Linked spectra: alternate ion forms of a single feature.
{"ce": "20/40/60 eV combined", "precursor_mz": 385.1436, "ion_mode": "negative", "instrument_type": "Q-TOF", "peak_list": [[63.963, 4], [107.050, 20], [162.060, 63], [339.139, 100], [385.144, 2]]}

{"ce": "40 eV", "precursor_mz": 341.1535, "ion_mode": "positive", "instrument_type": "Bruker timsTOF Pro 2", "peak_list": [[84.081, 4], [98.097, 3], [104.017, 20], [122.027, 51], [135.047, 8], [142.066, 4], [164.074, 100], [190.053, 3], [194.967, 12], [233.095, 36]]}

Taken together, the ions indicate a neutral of 340.1454 from 385.1436 as [M+HCOO]-; 340.1462 from 341.1535 as [M+H]+.
1. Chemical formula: C16H24N2O4S
2. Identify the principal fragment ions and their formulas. from the [M+H]+ precursor, 233.095 C9H17N2O3S+, 164.074 C6H14NO2S+, 135.047 C5H11O2S+, 122.027 C3H8NO2S+, 104.017 C3H6NOS+
3. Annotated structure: Cc1cccc(OCCNC(=O)N2CCC(C)S(=O)(=O)CC2)c1
4. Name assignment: 7-methyl-N-[2-(3-methylphenoxy)ethyl]-1,1-dioxo-1lambda6,4-thiazepane-4-carboxamide
